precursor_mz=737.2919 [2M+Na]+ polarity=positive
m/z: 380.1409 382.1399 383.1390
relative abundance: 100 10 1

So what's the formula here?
C19H23N3O2S
Which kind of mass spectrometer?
Bruker timsTOF Pro 2
Which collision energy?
stepped 20/40/60 eV
Collision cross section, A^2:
270.8
